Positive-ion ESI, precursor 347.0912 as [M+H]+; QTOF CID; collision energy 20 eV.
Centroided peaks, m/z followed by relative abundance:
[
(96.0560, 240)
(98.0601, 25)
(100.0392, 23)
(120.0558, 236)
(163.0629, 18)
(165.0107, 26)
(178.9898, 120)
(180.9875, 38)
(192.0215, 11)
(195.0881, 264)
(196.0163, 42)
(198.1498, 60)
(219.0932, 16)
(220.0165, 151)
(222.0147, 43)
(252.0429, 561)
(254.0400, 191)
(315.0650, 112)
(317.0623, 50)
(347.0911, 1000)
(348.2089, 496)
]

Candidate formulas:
C13H15F5O5 (-0.1 ppm), C16H15ClN4O3 (+1.9 ppm), C15H23O3PS2 (+3.8 ppm), C12H19N4O4PS (-7.3 ppm), C11H17F3N2O5S (+8.4 ppm); 109 CHNOPSFCl formulas within 10 ppm
Assigned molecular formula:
C16H15ClN4O3
IHD?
11
Compound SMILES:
COC1CC(c2ncn[nH]2)N(C(=O)c2cc3cc(Cl)ccc3o2)C1
